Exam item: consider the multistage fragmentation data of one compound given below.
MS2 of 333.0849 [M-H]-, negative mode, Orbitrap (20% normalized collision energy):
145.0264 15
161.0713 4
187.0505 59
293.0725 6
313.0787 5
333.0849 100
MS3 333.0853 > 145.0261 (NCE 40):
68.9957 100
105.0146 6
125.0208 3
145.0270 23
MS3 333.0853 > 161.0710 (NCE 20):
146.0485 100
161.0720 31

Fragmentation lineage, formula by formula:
C17H12F3N2O2- -(C10H8N2O2)-> C7H4F3-
C17H12F3N2O2- -(C8H3F3O)-> C9H9N2O-
Formula	C17H13F3N2O2
Smiles	C(=O)(Nc1ccc2c(c1)CC(=O)N2C)c1ccccc1C(F)(F)F
